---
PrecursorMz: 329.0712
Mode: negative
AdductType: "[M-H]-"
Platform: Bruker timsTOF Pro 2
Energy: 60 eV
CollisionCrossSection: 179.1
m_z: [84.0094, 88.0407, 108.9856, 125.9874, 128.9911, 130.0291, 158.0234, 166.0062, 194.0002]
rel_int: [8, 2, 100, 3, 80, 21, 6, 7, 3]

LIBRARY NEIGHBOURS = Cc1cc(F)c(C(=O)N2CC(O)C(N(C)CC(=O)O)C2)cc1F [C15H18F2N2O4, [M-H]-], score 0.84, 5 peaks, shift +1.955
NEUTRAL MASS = 330.0783
FORMULA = C14H16ClFN2O4
FRAGMENTS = 166.0062 C8H5ClNO-, 130.0291 C8H4NO-, 128.9911 C6H3ClF-, 108.9856 C6H2Cl-, 84.0094 C3H2NO2-
GROUPS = carboxylic acid; amide; alcohol; tertiary amine; benzene ring; pyrrolidine; aryl fluoride
SMILES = CN(CC(=O)O)C1CN(C(=O)c2ccc(Cl)cc2F)CC1O
NAME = 2-{[(4R)-1-(4-chloro-2-fluorobenzoyl)-4-hydroxypyrrolidin-3-yl](methyl)amino}acetic acid
